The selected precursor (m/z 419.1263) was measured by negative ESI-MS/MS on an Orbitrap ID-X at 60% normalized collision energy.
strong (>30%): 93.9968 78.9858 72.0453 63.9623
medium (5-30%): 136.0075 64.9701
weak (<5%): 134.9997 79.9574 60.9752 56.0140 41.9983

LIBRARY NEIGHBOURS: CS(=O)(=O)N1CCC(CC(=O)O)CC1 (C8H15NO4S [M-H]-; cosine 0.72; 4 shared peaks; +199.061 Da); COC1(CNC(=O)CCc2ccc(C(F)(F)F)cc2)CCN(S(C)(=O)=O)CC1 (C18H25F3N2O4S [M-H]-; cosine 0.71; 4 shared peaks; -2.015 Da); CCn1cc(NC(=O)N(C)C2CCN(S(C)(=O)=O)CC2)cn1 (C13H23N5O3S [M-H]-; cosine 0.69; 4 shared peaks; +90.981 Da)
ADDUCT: [M-H]-
NEUTRAL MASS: 420.1331
CANDIDATE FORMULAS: C18H23F3N2O4S (+1.2 ppm), C21H25FN2O2S2 (-1.4 ppm), C19H24F4N2S2 (+4.5 ppm), C20H24ClF3O4 (+4.9 ppm); 103 CHNOPSFCl formulas within 5 ppm
FORMULA: C18H23F3N2O4S
RDBE: 7
GROUPS: amide; sulfone; benzene ring; piperidine; trifluoromethyl
SMILES: CNC(=O)CS(=O)(=O)C1CCN(C(=O)CCc2ccc(C(F)(F)F)cc2)CC1
